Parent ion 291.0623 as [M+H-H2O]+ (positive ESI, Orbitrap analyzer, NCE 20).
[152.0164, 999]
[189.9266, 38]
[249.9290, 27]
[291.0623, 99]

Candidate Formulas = C14H16N2O2S2 (+0.9 ppm), C11H12ClF3N4O (+1.3 ppm), C10H12F3N4O2P (+1.9 ppm), C19H10F2O2 (+2.3 ppm); 38 CHNOPSFCl formulas within 5 ppm
Formula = C14H16N2O2S2
Fragments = 152.0164 C7H6NOS+
Groups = amide; alcohol; thioether; pyridine; thiophene
Smiles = CSc1ncccc1C(=O)NCC(C)(O)c1cccs1
